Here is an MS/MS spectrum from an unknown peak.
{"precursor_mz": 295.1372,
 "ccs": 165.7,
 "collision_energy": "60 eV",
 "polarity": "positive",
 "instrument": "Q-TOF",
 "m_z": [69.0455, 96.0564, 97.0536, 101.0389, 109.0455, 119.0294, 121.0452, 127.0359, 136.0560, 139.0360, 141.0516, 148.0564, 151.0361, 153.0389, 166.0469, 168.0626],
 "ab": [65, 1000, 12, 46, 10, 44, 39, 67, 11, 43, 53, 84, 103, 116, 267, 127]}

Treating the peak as [M+H]+ leaves a neutral of 295.1372 - 1.0073 = 294.1299 Da.
Filtering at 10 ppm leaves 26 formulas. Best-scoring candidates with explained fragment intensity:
C9H14N10O2 -0.7 ppm, 62%
C14H16F2N4O +2.4 ppm, 96%
C7H13F3N10 +7.6 ppm, 96%
Fragment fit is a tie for C14H16F2N4O and C7H13F3N10. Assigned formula C14H16F2N4O (+2.4 ppm, RDBE 8).
Fragment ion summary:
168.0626 C9H8F2N+, loss of C5H9N3O
166.0469 C9H6F2N+, loss of C5H11N3O
153.0389 C8H5F2N+, loss of C6H12N3O
151.0361 C9H5F2+, loss of C5H12N4O
141.0516 C8H7F2+, loss of C6H10N4O
139.0360 C8H5F2+, loss of C6H12N4O
127.0359 C7H5F2+, loss of C7H12N4O
119.0294 C8H4F+, loss of C6H13FN4O
101.0389 C8H5+, loss of C6H12F2N4O
Match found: C14H16F2N4O / Cn1ncc(CN2CCOC(c3ccc(F)cc3F)C2)n1
